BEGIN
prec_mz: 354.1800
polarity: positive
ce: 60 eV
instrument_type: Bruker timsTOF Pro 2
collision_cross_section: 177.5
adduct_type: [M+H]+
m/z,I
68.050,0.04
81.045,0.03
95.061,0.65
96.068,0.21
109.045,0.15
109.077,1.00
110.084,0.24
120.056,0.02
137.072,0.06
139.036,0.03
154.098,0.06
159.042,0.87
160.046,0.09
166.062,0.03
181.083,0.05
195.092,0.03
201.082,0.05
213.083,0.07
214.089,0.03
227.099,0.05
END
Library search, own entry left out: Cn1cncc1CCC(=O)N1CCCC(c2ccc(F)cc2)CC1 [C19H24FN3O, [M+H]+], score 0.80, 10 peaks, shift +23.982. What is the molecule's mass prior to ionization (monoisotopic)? 353.1715. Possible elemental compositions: C10H21F2N9O3 (-2.3 ppm), C20H23N3O3 (-3.4 ppm), C18H22F3N3O (+3.5 ppm), C14H29FN3O2PS (+7.1 ppm); 44 CHNOPSFCl formulas within 10 ppm. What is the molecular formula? C18H22F3N3O. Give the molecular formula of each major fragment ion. 159.042 C8H6F3+, 154.098 C7H12N3O+, 137.072 C7H9N2O+. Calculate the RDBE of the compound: 8. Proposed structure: C(CCC)(NC(=O)CCc1cncn1C)c1cccc(C(F)(F)F)c1.
